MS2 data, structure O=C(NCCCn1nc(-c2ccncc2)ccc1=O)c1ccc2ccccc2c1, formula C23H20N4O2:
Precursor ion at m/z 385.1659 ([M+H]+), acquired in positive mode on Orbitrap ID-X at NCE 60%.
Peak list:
Large:
155.0488 [C11H7O+]
Medium:
145.0644, 155.0602
Small:
127.0541 [C10H7+], 174.0659 [C9H8N3O+], 186.0660 [C10H8N3O+], 214.0974 [C12H12N3O+]
